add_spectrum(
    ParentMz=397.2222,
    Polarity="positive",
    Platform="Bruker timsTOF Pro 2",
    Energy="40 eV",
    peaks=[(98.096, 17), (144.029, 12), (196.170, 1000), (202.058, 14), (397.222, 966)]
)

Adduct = [M+Na]+
Neutral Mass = 374.2318
Formula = C20H30N4O3
Precursor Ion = C20H30N4NaO3+
Fragments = 196.170 C12H22NO+
Smiles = CC(C)C(C)C(=O)N1CCCCC1CN(C)C(=O)c1cccc(C(N)=O)n1
